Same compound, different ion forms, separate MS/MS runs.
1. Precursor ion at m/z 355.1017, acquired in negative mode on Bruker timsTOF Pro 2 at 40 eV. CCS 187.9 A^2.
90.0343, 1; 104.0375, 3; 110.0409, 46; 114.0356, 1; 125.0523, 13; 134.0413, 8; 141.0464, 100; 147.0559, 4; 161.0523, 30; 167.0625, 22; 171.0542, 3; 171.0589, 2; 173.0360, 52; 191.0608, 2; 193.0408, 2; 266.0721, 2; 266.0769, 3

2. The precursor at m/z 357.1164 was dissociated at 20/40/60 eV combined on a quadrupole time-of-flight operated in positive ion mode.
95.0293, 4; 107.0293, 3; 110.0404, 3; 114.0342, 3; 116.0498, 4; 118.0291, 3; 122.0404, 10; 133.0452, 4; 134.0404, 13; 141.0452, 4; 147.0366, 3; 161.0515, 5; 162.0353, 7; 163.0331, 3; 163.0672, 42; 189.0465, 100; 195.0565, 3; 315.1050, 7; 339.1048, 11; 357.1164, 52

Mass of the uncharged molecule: 356.1090 from 355.1017 as [M-H]-; 356.1091 from 357.1164 as [M+H]+.
FORMULA	C18H14F2N4O2
FRAGMENTS	from the [M+H]+ precursor, 339.1048 C18H13F2N4O+, 315.1050 C16H13F2N4O+, 161.0515 C9H6FN2+, 134.0404 C8H5FN+, 122.0404 C7H5FN+
SMILES	CC(=O)Nc1cc(NC(=O)c2cnn(-c3ccccc3F)c2)ccc1F
